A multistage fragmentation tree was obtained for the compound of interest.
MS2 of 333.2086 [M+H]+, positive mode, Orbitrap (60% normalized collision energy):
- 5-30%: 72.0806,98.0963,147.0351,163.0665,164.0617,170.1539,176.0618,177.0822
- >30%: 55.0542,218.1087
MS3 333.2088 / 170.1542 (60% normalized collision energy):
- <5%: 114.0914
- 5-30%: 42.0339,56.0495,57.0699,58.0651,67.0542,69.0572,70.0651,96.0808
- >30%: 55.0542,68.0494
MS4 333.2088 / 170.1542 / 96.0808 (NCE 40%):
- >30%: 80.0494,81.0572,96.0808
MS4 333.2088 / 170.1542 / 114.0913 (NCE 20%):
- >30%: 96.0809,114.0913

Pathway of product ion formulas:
C18H26FN4O+, minus C8H6FN3 gives C10H20NO+, minus C4H10O gives C6H10N+
C18H26FN4O+, minus C8H6FN3 gives C10H20NO+, minus C4H8 gives C6H12NO+
Predicted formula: C18H25FN4O. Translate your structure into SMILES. CC1CN(C(C)(C)CNc2ncnc3ccc(F)cc23)CC(C)O1.
